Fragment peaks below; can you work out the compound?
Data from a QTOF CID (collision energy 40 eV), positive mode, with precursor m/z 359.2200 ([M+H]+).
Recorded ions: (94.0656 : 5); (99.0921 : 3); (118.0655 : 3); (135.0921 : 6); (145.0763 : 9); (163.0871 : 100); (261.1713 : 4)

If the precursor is [M+H]+, then M = 359.2200 - 1.0073 = 358.2127 Da.
Taking C18H26N6O2 from the 40 candidates at 10 ppm (+2.8 ppm error, RDBE 9).
Fragments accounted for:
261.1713 C14H21N4O+, loss of C4H6N2O
163.0871 C9H11N2O+, loss of C9H16N4O
145.0763 C9H9N2+, loss of C9H18N4O2
135.0921 C8H11N2+, loss of C10H16N4O2
118.0655 C8H8N+, loss of C10H19N5O2
99.0921 C5H11N2+, loss of C13H16N4O2
The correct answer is 5-{4-[(5-ethyl-1,2,4-oxadiazol-3-yl)methyl]piperazine-1-carbonyl}-2-methyl-4-(propan-2-yl)pyrimidine, C18H26N6O2, SMILES c1(CN2CCN(C(=O)c3cnc(C)nc3C(C)C)CC2)noc(CC)n1.
